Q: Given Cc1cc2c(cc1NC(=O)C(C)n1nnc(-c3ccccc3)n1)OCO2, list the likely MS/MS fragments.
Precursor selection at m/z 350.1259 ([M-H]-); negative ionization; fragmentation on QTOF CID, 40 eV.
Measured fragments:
89.0399[17] C7H5-
117.0460[100]
145.0519[53] C7H5N4-
Collision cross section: 188.7
